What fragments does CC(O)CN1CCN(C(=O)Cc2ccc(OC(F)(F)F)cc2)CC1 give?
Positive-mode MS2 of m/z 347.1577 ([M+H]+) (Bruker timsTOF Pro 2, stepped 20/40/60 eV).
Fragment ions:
68.9947	3
84.0680	3
84.0807	6
98.0965	6
102.0908	3
109.0451	8
127.1232	14
145.1339	22
175.0371	53
246.0738	6
272.0891	10
304.1164	11
329.1468	6
347.1580	100
Ion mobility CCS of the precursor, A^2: 173.8
